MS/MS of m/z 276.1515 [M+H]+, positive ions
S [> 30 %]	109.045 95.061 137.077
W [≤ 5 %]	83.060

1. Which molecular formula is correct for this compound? C15H18FN3O
2. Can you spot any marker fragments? 109.045 = fluorobenzyl
3. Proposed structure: Cn1ccnc1CNC(=O)C(C)(C)c1ccccc1F
4. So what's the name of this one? 2-(2-fluorophenyl)-2-methyl-N-[(1-methyl-1H-imidazol-2-yl)methyl]propanamide
5. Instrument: Bruker timsTOF Pro 2
6. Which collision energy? 40 eV
7. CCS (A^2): 161.6
